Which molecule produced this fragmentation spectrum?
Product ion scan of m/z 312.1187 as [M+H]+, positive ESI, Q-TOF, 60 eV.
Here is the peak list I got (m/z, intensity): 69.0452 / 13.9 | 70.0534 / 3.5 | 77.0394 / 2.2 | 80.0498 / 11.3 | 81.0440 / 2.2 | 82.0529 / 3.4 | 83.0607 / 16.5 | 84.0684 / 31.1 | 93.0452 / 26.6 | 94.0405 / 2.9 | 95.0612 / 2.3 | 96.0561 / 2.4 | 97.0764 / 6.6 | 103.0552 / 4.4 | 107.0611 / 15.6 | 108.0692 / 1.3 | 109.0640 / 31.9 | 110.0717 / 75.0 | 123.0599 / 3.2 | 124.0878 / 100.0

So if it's [M+H]+, the molecule itself is 312.1187 - 1.0073 = 311.1114 Da.
Accurate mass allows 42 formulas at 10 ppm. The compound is C14H18FN3O2S (+3.4 ppm, 7 rings plus double bonds).
What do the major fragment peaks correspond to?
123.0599 C8H8F+, loss of C6H11N3O2S
110.0717 C5H8N3+, loss of C9H11FO2S
97.0764 C5H9N2+, loss of C9H10FNO2S
93.0452 C5H5N2+, loss of C9H14FNO2S
83.0607 C4H7N2+, loss of C10H12FNO2S
82.0529 C4H6N2+, loss of C10H13FNO2S
80.0498 C5H6N+, loss of C9H13FN2O2S
Explained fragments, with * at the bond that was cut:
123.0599 *c1cc(C)c(F)c(C)c1
83.0607 *c1cn(C)nc1*
82.0529 *c1cn(C)nc1*
Verdict: CCc1nn(C)cc1NS(=O)(=O)c1cc(C)c(F)c(C)c1 (formula C14H18FN3O2S).
